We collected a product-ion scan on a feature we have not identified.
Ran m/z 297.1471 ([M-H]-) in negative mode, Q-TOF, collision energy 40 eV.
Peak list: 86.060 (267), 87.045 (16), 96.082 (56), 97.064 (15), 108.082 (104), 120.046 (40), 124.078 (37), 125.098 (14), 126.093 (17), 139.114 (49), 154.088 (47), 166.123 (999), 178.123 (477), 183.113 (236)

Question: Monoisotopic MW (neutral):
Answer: 298.1529
Question: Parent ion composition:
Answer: C14H21N2O5-
Question: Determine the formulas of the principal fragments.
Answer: 178.123 C11H16NO-, 166.123 C10H16NO-, 86.060 C4H8NO-
Question: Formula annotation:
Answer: C14H22N2O5
Question: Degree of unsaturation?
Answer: 5
Question: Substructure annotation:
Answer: carboxylic acid; amide; pyrrolidine
Question: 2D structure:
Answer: C(C)(C)(C(=O)O)C(=O)N1CC2COCCC2(C(=O)NC)C1
